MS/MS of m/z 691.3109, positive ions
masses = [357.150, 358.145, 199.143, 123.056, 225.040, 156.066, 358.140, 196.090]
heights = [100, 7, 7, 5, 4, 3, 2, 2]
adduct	[2M+Na]+
formula	C17H20F2N4O
instrument	Bruker timsTOF Pro 2
collision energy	60 eV
ccs	259.6
